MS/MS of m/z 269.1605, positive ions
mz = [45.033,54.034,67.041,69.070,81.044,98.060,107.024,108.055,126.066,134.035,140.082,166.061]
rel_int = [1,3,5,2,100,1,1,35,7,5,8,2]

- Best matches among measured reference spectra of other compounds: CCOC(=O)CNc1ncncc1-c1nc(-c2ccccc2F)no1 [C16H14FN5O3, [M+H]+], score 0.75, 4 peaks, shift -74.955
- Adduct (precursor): [M+H]+
- What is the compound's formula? C12H20N4O3
- Annotated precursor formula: C12H21N4O3+
- Which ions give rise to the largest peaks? 140.082 C6H10N3O+; 134.035 C6H4N3O+; 126.066 C5H8N3O+; 108.055 C5H6N3+; 81.044 C4H5N2+
- functional_groups: alcohol; methoxy; urea; pyrimidine
- SMILES: O=C(Nc1nccc(COC)n1)NC(CO)C(C)C
- Which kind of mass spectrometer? Orbitrap ID-X
- Which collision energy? NCE 60
